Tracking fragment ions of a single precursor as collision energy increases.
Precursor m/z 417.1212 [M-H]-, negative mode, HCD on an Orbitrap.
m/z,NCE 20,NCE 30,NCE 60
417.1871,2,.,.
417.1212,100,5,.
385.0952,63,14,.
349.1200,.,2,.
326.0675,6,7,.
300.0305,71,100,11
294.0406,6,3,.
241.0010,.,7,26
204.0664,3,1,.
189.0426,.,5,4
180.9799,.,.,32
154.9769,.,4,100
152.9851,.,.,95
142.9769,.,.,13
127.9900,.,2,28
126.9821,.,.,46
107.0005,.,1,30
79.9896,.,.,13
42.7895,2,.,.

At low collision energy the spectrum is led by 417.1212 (C21H22ClN2O5-); at high energy, 154.9769 (C6H2ClNO2-) takes over.
fragments	385.0952 C20H18ClN2O4-; 241.0010 C9H6ClN2O4-; 180.9799 C7H2ClN2O2-; 154.9769 C6H2ClNO2-; 152.9851 C6H2ClN2O-; 127.9900 C5H3ClNO-; 126.9821 C5H2ClNO-
formula	C21H23ClN2O5
smiles	COC(=O)C(Cc1ccccc1)NC(=O)c1cnc(OC2CCOCC2)c(Cl)c1
